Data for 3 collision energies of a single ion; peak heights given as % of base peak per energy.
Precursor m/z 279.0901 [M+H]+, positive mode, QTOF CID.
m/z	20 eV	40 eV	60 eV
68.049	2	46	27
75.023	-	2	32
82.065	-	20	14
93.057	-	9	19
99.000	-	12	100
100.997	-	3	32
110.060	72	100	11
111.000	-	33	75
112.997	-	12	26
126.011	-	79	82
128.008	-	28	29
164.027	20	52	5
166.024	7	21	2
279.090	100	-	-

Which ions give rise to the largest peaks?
164.027 C9H7ClN+; 126.011 C6H5ClN+; 111.000 C6H4Cl+; 110.060 C6H8NO+; 93.057 C6H7N+; 82.065 C5H8N+; 75.023 C6H3+; 68.049 C4H6N+
Formula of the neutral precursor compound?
C14H15ClN2O2
Structure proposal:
Cc1noc(C)c1CCC(=O)Nc1ccc(Cl)cc1
